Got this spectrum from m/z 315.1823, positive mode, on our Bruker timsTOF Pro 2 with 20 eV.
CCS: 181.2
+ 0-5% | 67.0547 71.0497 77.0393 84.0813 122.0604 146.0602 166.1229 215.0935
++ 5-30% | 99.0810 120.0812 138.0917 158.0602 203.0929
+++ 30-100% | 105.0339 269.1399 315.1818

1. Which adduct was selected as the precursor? [M+H]+
2. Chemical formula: C17H22N4O2
3. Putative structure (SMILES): CCOC(Cn1cc(CNC(=O)c2ccccc2)nn1)C1CC1
